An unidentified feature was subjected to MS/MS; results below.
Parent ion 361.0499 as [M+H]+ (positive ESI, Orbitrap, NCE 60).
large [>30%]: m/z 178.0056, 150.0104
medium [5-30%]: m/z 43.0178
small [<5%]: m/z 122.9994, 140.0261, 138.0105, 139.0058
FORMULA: C18H14Cl2N2O2
SMILES: Cc1onc(-c2ccccc2Cl)c1C(=O)N(C)c1ccc(Cl)cc1
NAME: TGR5 Receptor Agonist
